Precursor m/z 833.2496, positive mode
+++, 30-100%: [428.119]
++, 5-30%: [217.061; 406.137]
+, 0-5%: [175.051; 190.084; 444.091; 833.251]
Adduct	[2M+Na]+
Neutral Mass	405.1300
Formula	C20H18F3N3O3
Smiles	CN(Cc1ccccc1C(F)(F)F)C(=O)CCn1c(=O)[nH]c(=O)c2ccccc21
Instrument	Bruker timsTOF Pro 2
Collision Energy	stepped 20/40/60 eV
Ccs	259.5
